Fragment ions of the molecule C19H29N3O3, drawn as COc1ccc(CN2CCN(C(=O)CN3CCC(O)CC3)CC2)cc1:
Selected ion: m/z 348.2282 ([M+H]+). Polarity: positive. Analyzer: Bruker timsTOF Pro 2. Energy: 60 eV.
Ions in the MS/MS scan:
strong (>30%): 121.0657 [C8H9O+]
medium (5-30%): 77.0398 [C6H5+] 78.0476 [C6H6+] 91.0553 [C7H7+] 114.0920 [C6H12NO+]
CCS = 197.9
